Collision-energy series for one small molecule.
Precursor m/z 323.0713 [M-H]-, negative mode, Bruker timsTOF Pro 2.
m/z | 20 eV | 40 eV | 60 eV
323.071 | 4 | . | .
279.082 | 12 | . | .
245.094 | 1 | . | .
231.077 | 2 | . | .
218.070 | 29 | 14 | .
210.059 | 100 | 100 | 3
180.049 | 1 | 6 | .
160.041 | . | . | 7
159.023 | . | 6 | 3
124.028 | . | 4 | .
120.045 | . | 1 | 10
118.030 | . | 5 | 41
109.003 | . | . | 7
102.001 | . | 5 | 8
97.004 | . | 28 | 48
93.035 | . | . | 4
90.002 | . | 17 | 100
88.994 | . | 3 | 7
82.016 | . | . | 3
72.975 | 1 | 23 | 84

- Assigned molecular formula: C14H16N2O5S
- SMILES: COc1ccc(CNC(=O)CN2CSCC2=O)cc1C(=O)O
- Name: 2-methoxy-5-{[2-(4-oxo-1,3-thiazolidin-3-yl)acetamido]methyl}benzoic acid
